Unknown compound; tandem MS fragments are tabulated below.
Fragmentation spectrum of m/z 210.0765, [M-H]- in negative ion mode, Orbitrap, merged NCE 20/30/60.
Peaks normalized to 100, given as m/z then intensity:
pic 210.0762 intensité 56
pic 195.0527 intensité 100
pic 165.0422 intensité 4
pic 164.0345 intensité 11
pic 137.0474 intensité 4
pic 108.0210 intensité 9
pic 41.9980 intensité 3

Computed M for [M-H]-: 210.0765 + 1.0073 = 211.0838
My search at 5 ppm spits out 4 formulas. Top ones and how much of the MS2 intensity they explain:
C5H14ClN5O2 +0.8 ppm, 3%
C8H15F2NOS -2.2 ppm, 90%
C11H14FNS +3.2 ppm, 0%
C10H13NO4 -3.2 ppm, 100%
m/z 108.0210 unexplained by C8H15F2NOS; explained by C10H13NO4 as C6H4O2-.
Note: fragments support C10H13NO4 best. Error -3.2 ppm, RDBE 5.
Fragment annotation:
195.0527 C9H9NO4-, loss of a methyl radical (CH3)
165.0422 C8H7NO3-, loss of C2H5O
164.0345 C8H6NO3-, loss of C2H6O
137.0474 C7H7NO2-, loss of C3H5O2
108.0210 C6H4O2-, loss of C4H8NO2
Putative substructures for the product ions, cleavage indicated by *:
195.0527 *Oc1cc(C(=O)NCCO)ccc1O
165.0422 *NC(=O)c1ccc(O)c(OC)c1
164.0345 *NC(=O)c1ccc(O)c(OC)c1
137.0474 *NC(=O)c1ccc(O)c(*)c1
The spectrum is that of Bryonamide B, C10H13NO4, SMILES COc1cc(C(=O)NCCO)ccc1O.
Be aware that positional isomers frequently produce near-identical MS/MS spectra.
